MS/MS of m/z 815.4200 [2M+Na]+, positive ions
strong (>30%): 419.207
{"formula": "C22H28N4O3", "instrument": "Bruker timsTOF Pro 2", "collision_energy": "stepped 20/40/60 eV", "ccs": "288.6"}
